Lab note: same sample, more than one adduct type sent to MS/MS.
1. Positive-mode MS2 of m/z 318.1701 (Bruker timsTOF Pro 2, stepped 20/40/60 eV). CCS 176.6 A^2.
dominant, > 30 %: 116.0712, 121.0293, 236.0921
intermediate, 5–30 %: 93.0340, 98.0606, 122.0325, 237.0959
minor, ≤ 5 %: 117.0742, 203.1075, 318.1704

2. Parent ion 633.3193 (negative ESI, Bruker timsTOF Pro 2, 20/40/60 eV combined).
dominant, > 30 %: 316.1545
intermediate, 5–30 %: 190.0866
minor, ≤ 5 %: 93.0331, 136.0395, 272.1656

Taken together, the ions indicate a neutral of 317.1628 from 318.1701 as [M+H]+, 317.1633 from 633.3193 as [2M-H]-.
Formula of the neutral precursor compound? C18H23NO4. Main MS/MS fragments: from the [2M-H]- precursor, 316.1545 C18H22NO4-; 272.1656 C17H22NO2-; 190.0866 C11H12NO2-. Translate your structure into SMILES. O=C(O)C1CCN(C(=O)c2ccccc2OC2CCCCC2)C1.
